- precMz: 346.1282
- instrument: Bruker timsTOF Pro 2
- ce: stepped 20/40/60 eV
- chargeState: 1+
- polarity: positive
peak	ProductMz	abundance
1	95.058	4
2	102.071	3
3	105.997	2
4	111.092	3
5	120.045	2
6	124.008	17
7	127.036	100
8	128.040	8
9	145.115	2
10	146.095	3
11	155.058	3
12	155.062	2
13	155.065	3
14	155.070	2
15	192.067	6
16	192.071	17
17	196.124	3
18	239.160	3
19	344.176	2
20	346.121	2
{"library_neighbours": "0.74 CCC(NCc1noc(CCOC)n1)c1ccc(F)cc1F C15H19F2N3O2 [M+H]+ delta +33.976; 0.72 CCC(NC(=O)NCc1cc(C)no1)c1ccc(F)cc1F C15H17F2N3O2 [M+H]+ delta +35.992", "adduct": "[M+H]+", "formula": "C16H21F2NO3S", "fragments": "155.065 C9H9F2+, 127.036 C7H5F2+, 124.008 C2H6NO3S+", "name": "2-(cyclopentanesulfonyl)-N-[1-(2,5-difluorophenyl)propyl]acetamide", "smiles": "CCC(NC(=O)CS(=O)(=O)C1CCCC1)c1cc(F)ccc1F"}
